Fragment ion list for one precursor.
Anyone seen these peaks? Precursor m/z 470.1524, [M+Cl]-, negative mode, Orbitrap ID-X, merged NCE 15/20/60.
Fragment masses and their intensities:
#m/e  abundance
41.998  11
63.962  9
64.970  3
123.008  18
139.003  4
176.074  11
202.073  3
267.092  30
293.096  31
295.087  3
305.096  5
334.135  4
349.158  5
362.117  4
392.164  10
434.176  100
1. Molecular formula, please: C21H29N3O5S
2. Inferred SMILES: CCc1noc(NC(C)=O)c1-c1ccc(OC)c(S(=O)(=O)NC2CCCCCC2)c1
3. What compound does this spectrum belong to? N-{4-[3-(CYCLOHEPTYLSULFAMOYL)-4-METHOXYPHENYL]-3-ETHYL-1,2-OXAZOL-5-YL}ACETAMIDE
